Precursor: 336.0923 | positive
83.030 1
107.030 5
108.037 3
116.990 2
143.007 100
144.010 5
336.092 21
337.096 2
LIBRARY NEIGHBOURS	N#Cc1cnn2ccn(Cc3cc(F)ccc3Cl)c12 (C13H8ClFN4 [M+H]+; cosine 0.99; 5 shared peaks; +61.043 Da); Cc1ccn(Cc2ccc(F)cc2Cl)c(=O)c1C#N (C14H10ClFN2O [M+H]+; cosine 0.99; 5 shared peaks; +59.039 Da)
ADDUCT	[M+H]+
CANDIDATE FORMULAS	C10H19F2NO7S (0.0 ppm), C12H16F2N3O4P (+1.1 ppm), C8H17Cl2F2N7O (+3.1 ppm), C16H15ClFN3O2 (+4.0 ppm), C13H19Cl2F4N (+5.8 ppm); 77 CHNOPSFCl formulas within 10 ppm
FORMULA	C16H15ClFN3O2
FRAGMENTS	143.007 C7H5ClF+; 108.037 C7H5F+; 107.030 C7H4F+
SMILES	CN(Cc1c(F)cccc1Cl)C(=O)c1cc(=O)[nH]c(C2CC2)n1
INSTRUMENT	Bruker timsTOF Pro 2
COLLISION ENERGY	20/40/60 eV combined
CCS	175.5
